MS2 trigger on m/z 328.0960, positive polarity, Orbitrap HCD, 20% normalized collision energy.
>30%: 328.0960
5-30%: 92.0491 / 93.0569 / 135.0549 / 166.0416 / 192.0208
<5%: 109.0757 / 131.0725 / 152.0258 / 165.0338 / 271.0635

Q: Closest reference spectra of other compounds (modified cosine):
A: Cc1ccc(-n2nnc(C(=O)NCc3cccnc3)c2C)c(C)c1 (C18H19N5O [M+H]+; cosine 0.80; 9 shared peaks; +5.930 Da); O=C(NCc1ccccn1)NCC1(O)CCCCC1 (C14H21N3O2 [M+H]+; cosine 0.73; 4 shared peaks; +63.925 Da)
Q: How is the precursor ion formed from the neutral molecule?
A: [M+H]+
Q: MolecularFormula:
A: C16H14ClN5O
Q: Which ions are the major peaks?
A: 135.0549 C7H7N2O+; 109.0757 C6H9N2+; 93.0569 C6H7N+; 92.0491 C6H6N+
Q: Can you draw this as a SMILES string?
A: Cc1c(C(=O)NCc2cccnc2)nnn1-c1cccc(Cl)c1
